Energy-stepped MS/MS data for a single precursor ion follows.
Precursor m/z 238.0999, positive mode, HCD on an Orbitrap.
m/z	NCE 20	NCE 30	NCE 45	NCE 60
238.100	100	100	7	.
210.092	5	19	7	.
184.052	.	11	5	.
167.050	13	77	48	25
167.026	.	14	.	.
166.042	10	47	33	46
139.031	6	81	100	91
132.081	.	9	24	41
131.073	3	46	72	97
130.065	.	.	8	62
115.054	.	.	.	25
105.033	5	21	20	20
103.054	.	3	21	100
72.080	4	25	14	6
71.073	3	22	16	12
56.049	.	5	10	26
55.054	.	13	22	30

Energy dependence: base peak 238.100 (C13H17ClNO+) at low CE -> 103.054 (C8H7+) at high CE.
- Determine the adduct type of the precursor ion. [M+H-H2O]+
- Fragment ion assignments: 184.052 C9H11ClNO+; 167.026 C9H8ClO+; 166.042 C9H9ClN+; 139.031 C8H8Cl+; 132.081 C9H10N+; 131.073 C9H9N+; 130.065 C9H8N+; 115.054 C9H7+
- Formula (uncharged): C13H18ClNO2
- Chemical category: Oxazinanes
- Putative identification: Radafaxine
- Structural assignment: CC1NC(C)(C)COC1(O)c1cccc(Cl)c1
